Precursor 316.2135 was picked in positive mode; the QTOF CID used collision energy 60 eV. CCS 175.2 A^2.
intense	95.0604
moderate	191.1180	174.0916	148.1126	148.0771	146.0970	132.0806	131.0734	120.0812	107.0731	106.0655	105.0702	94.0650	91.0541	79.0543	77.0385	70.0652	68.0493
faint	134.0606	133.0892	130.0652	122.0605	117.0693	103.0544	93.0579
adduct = [M+H]+
formula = C17H25N5O
smiles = CNC(=O)c1ccc(C2CCCCN2Cc2n[nH]cc2C)n1C
